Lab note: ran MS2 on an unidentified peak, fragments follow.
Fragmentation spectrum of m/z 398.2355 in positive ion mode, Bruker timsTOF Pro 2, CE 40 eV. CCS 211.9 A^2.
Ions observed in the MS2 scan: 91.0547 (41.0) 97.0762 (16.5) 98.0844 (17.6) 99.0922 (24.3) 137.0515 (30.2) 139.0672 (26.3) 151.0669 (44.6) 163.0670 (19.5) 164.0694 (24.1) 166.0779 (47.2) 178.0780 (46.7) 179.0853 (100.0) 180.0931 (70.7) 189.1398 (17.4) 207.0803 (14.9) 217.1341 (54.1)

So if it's [M+H]+, the molecule itself is 398.2355 - 1.0073 = 397.2282 Da.
With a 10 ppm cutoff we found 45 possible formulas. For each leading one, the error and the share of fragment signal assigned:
C22H28FN5O +1.1 ppm, 100%
C19H29F2N5O2 -1.8 ppm, 81%
C20H33FN3O2P -3.1 ppm, 77%
C17H31N7O2S +5.6 ppm, 82%
C19H32FN5OS -7.4 ppm, 81%
Fragment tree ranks C22H28FN5O first (+1.1 ppm, RDBE 11).
Assign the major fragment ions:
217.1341 C13H17N2O+, loss of C9H12FN3
180.0931 C9H11FN3+, loss of C13H18N2O
178.0780 C9H9FN3+, loss of C13H20N2O
166.0779 C8H9FN3+, loss of C14H20N2O
151.0669 C8H8FN2+, loss of C14H21N3O
What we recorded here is 1-(5-fluoropyridin-2-yl)-4-{4-[(4-methylpiperazin-1-yl)methyl]benzoyl}piperazine, with formula C22H28FN5O and SMILES CN1CCN(Cc2ccc(C(=O)N3CCN(c4ccc(F)cn4)CC3)cc2)CC1.
A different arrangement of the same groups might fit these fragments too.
